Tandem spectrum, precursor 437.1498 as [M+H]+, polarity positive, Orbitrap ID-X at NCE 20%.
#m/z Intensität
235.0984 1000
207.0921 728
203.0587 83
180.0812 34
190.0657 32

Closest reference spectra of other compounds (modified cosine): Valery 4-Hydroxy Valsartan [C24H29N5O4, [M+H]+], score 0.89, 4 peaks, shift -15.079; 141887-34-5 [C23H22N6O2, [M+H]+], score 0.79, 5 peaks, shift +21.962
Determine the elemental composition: C22H21ClN6O2
Name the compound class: Benzenoids > Benzene and substituted derivatives > Biphenyls and derivatives
Chemical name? Losartan carboxylic acid
Proposed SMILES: CCCCc1nc(Cl)c(C(=O)O)n1Cc1ccc(-c2ccccc2-c2nn[nH]n2)cc1
